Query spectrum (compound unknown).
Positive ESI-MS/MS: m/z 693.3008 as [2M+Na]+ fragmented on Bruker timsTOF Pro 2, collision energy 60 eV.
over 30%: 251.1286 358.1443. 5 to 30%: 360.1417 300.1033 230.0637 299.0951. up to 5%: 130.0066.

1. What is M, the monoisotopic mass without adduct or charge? 335.1555
2. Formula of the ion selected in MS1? C36H50N2NaO6S2+
3. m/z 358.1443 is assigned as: C18H25NNaO3S+
4. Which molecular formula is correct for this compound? C18H25NO3S
5. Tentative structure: COCCS(=O)Cc1cccc(NC(=O)C2CC3CCC2C3)c1
